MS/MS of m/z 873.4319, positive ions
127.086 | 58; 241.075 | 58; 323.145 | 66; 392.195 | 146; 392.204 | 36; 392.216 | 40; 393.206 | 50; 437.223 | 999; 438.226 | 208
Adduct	[2M+H]+
Neutral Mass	436.2144
Formula	C21H32N4O4S
Precursor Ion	C42H65N8O8S2+
Rdbe	8
Smiles	CC(C)CNS(=O)(=O)c1ccc(C(=O)N2CCC(N3CCCC3C(N)=O)CC2)cc1
Instrument	Bruker timsTOF Pro 2
Collision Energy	stepped 20/40/60 eV
